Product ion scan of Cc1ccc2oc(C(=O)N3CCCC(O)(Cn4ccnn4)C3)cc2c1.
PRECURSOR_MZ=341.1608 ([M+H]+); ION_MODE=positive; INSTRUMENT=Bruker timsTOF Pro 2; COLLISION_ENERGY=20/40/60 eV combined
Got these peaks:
77.0397 4 C6H5+
96.0820 2 C6H10N+
103.0553 23 C8H7+
159.0448 100 C10H7O2+
242.1183 7 C15H16NO2+
254.1182 14 C16H16NO2+
341.1620 12 C18H21N4O3+
Collision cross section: 182.6
